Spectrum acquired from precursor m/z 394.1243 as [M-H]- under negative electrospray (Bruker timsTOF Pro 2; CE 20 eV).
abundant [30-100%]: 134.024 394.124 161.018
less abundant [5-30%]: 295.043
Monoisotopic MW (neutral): 395.1304. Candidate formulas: C10H24ClF2N7O3S (-0.5 ppm), C21H21N3O3S (+3.1 ppm), C11H22ClF4N7S (+8.5 ppm), C12H28F2N3O3PS2 (+9.6 ppm); 135 CHNOPSFCl formulas within 10 ppm. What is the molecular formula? C21H21N3O3S. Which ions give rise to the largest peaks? 161.018 C8H5N2S-; 134.024 C7H4NO2-. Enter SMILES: O=C(Nc1ccc(OC2CCCCC2O)cc1)c1cnc(-c2ccncc2)s1.
